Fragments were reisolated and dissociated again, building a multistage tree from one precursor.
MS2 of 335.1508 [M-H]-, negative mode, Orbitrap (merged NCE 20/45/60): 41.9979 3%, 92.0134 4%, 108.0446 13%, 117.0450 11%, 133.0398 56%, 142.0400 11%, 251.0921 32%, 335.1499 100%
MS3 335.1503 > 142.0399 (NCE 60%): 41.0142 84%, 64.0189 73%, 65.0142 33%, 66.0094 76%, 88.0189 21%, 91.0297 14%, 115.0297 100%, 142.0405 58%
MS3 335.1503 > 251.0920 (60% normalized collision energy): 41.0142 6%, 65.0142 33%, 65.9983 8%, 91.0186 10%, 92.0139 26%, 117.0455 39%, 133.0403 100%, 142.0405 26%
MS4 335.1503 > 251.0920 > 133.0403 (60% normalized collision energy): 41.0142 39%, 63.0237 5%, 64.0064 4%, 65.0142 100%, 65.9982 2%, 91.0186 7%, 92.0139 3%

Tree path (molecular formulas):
C19H19N4O2- -(C5H8O)-> C14H11N4O-
- Assigned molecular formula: C19H20N4O2
- Translate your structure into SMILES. c1(NCC2CCCO2)nc(Nc2cccc(O)c2)nc2ccccc12
- Assigned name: GNF-Pf-2034
